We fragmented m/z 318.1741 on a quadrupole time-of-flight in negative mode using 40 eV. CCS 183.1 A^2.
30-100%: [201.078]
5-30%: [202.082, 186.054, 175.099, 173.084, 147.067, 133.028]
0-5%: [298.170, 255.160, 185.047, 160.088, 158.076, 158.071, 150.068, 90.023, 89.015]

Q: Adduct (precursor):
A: [M-H]-
Q: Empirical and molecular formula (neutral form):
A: C16H22FN5O
Q: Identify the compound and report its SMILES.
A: CC(C)c1nnc2ccc(NC(=O)N3CCCC(C)(F)C3)cn12
